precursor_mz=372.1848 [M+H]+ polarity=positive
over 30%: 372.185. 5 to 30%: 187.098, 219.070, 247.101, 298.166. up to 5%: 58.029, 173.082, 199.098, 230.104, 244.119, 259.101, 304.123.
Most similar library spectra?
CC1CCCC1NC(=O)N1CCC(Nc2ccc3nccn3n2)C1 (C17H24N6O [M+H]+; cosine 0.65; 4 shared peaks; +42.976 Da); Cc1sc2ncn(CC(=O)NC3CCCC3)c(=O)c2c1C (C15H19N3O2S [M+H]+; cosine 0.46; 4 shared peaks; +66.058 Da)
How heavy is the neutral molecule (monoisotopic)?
371.1780
Which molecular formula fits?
C19H25N5OS
Deduced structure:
C(C(=O)NC1CCCC1)n1ccnc1-c1ccnc(N2CCSCC2)c1
MS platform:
Orbitrap ID-X, MSn scans merged into one pseudo-MS2
CE:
NCE 20/40/60 merged
